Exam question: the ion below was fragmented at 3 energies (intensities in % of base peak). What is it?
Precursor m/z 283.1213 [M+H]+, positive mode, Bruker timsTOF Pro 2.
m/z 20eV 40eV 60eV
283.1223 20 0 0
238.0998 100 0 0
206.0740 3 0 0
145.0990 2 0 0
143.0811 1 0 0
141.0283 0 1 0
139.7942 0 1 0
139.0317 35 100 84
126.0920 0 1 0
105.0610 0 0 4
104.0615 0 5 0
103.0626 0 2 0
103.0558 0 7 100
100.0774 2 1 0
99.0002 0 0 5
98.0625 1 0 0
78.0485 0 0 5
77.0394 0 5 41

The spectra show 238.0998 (C13H17ClNO+) as the strongest signal at low energy, with 103.0558 (C8H7+) taking its place at high energy.
formula: C14H19ClN2O2
smiles: C1(OC)CC(C(N)=O)N(Cc2ccc(C)c(Cl)c2)C1
